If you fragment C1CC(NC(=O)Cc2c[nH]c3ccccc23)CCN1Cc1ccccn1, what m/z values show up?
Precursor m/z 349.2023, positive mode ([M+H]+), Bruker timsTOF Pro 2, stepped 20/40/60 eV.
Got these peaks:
Minor	241.134
Intermediate	92.050,93.057,121.076,192.150
Dominant	130.065,175.123,349.203
